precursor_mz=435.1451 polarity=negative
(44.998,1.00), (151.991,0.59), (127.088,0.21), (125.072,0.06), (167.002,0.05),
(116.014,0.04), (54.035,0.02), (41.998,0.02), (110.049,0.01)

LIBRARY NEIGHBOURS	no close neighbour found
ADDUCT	[M+HCOO]-
CANDIDATE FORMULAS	C18H15FN10 (+1.0 ppm), C15H32FO4PS2 (+1.4 ppm), C10H25ClFN8O3P (+2.4 ppm), C19H23ClN4O3 (+2.6 ppm), C12H25F3N6OS2 (-3.7 ppm); 70 CHNOPSFCl formulas within 5 ppm
FORMULA	C19H23ClN4O3
SMILES	CN(CC(=O)NC1CC1)C(=O)C1CCN(c2noc3ccc(Cl)cc23)CC1
INSTRUMENT	Orbitrap ID-X
COLLISION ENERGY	NCE 60
